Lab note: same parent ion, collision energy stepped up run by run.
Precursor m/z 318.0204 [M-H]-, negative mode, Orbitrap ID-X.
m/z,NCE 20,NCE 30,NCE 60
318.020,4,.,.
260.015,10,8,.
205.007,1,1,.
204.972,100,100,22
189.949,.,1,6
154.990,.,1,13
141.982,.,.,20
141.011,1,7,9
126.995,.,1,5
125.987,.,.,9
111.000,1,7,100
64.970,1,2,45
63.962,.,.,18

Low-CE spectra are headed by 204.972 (C7H6ClO3S-); high-CE spectra are headed by 111.000 (C6H4Cl-).
Q: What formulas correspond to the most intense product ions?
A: 204.972 C7H6ClO3S-; 111.000 C6H4Cl-; 64.970 HO2S-; 63.962 O2S-
Q: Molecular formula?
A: C12H14ClNO5S
Q: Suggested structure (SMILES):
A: C=CCN(CC(=O)O)S(=O)(=O)c1ccc(OC)c(Cl)c1
